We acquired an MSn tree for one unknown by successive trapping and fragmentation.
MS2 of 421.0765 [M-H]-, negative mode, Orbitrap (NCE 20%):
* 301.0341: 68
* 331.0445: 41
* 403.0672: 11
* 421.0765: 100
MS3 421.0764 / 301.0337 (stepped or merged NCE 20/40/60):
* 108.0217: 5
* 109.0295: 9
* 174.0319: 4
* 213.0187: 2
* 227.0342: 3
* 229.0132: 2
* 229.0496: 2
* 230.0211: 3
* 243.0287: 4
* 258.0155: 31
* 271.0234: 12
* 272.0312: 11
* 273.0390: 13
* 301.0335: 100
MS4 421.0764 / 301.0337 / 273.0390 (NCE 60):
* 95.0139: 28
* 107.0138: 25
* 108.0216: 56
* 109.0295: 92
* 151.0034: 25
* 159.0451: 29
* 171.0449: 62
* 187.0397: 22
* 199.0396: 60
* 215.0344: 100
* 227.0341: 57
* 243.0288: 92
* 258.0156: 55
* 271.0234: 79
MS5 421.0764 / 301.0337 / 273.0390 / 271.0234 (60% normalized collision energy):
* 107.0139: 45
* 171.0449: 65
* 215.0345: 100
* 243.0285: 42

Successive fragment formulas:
C19H17O11-, minus C4H8O4 gives C15H9O7-, minus CO gives C14H9O6-, minus H2 gives C14H7O6-
What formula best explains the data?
C19H18O11
Structural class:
Organoheterocyclic compounds > Benzopyrans > 1-benzopyrans
NP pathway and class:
Shikimates and Phenylpropanoids; Xanthones; Plant xanthones
Tentative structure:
O=c1c2cc(O)c(O)cc2oc2cc(O)c(C3OC(CO)C(O)C(O)C3O)c(O)c12
Title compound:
Mangiferin
Literature-reported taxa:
Mangifera indica, Salacia reticulata, Hypericum sampsonii and 95 more
